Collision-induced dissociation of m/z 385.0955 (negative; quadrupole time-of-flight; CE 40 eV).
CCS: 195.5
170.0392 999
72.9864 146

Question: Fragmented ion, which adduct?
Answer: [M-H]-
Question: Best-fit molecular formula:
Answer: C16H17F3N4O2S
Question: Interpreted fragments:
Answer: 170.0392 C6H8N3OS-
Question: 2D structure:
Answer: O=C(NCCc1ccc(C(F)(F)F)cc1)Nc1nnc(C2CCCO2)s1
